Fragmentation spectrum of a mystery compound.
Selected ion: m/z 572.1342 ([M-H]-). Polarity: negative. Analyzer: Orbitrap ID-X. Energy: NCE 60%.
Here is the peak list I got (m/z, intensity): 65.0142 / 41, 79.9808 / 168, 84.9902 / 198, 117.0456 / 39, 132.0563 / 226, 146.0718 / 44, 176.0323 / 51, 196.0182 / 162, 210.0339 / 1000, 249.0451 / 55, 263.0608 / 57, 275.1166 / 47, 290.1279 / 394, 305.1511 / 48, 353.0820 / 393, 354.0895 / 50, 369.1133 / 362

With [M-H]- as the ion type, we get M = 572.1342 + 1.0073 = 573.1415.
Mass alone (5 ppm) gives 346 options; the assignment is C25H22F3N7O4S, error +1.5 ppm, RDBE 17.
Fragments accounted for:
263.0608 C11H11N4O2S-, loss of C14H10F3N3O2
249.0451 C10H9N4O2S-, loss of C15H12F3N3O2
132.0563 C7H6N3-, loss of C18H15F3N4O4S
84.9902 CF3O-, loss of C24H21N7O3S
79.9808 H2NO2S-, loss of C25H19F3N6O2
Product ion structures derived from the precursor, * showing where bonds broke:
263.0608 *N(C)c1ccnc(Nc2cccc(S(*)(=O)=O)c2)n1
249.0451 *c1ccnc(Nc2cccc(S(N)(=O)=O)c2)n1
84.9902 *OC(F)(F)F
79.9808 *S(N)(=O)=O
What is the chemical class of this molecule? Organic nitrogen compounds > Organonitrogen compounds > Amines
The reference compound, CN(c1ccc(NC(=O)Nc2ccc(OC(F)(F)F)cc2)cc1)c1ccnc(Nc2cccc(S(N)(=O)=O)c2)n1, has the formula C25H22F3N7O4S.
